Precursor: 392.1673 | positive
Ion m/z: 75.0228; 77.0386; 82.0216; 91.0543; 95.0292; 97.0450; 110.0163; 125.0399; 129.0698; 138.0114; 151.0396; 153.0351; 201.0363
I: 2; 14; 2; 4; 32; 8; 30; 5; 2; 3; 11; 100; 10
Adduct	[M+H]+
Neutral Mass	391.1595
Formula	C21H23F2NO4
Smiles	COc1ccc(C(=O)NCC2(c3ccccc3)CCOCC2)c(OC(F)F)c1
Instrument	Bruker timsTOF Pro 2
Collision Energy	60 eV
Ccs	188.2
